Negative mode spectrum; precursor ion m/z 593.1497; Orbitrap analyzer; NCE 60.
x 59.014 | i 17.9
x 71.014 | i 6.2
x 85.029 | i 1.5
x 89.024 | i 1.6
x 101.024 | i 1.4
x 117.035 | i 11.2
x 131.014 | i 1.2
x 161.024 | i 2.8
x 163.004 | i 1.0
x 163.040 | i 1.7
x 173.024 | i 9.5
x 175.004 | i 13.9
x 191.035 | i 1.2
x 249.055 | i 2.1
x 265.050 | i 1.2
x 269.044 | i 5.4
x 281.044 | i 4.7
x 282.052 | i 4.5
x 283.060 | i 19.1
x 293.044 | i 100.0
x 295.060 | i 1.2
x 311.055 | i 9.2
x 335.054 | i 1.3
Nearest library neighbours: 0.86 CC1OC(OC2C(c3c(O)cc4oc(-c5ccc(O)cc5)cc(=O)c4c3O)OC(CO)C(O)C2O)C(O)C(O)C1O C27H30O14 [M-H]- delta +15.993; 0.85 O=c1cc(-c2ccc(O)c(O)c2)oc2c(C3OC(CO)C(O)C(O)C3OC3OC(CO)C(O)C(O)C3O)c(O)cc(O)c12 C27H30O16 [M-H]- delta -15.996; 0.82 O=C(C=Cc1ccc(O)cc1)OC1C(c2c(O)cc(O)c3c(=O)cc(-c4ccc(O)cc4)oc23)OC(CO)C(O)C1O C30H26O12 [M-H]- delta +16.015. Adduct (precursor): [M-H]-. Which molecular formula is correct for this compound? C27H30O15. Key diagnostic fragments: 59.014 = acetate or sugar cross-ring ion. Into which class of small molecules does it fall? Phenylpropanoids and polyketides > Flavonoids > Flavonoid glycosides. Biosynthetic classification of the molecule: Shikimates and Phenylpropanoids; Flavonoids; Flavones. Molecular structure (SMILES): O=c1cc(-c2ccc(O)cc2)oc2c(C3OC(CO)C(O)C(O)C3OC3OC(CO)C(O)C(O)C3O)c(O)cc(O)c12. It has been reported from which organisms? Cannabis sativa, Trollius ledebouri, Adonis aleppica.
